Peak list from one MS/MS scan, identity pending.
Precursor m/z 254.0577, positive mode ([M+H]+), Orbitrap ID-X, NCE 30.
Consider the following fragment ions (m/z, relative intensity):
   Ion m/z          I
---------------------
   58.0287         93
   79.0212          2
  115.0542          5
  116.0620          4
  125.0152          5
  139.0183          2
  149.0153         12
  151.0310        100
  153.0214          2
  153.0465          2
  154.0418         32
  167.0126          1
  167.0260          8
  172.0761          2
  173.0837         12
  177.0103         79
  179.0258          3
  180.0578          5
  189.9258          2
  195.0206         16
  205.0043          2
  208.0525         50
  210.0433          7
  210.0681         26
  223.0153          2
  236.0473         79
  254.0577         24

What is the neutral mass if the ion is [M+H]+? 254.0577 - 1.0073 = 253.0504 Da.
At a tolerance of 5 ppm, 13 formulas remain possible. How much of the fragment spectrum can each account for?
C11H12NO4P +0.1 ppm, 97%
C12H12ClNO3 -0.6 ppm, 97%
C5H11F4N3O2S -1.5 ppm, 71%
C7H9F2N3O5 -2.4 ppm, 92%
Tied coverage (C12H12ClNO3 / C11H12NO4P). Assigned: C12H12ClNO3 | -0.6 ppm | RDBE 7
MS2 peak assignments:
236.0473 C12H11ClNO2+, loss of water (H2O)
210.0681 C11H13ClNO+, loss of carbon dioxide (CO2)
208.0525 C11H11ClNO+, loss of formic acid (or H2O + CO) (CH2O2)
195.0206 C10H8ClO2+, loss of C2H5NO
177.0103 C10H6ClO+, loss of C2H7NO2
173.0837 C11H11NO+, loss of CH2ClO2
154.0418 C8H9ClN+, loss of C4H4O3
151.0310 C9H8Cl+, loss of C3H5NO3
58.0287 C2H4NO+, loss of C10H9ClO2
Explained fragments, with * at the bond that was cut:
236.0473 *C(=O)C1CC(=O)N(C)C1c1cccc(Cl)c1
210.0681 *C1CC(=O)N(C)C1c1cccc(Cl)c1
208.0525 *C1CC(=O)N(C)C1c1cccc(Cl)c1
195.0206 *CC(C(=O)O)C(*)c1cccc(Cl)c1
Result: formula C12H12ClNO3, SMILES CN1C(=O)CC(C(=O)O)C1c1cccc(Cl)c1
Isomeric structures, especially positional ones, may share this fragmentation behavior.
